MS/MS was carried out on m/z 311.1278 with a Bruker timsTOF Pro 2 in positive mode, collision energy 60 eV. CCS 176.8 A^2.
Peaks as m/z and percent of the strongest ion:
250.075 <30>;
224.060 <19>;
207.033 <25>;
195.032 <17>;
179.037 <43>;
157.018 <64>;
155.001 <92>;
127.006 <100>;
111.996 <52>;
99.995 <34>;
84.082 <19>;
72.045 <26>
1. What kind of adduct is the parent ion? [M+H]+
2. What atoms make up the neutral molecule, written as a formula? C14H19ClN4O2
3. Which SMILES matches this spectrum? CC1NC(=O)CCC1Nc1ncc(C(=O)N(C)C)cc1Cl
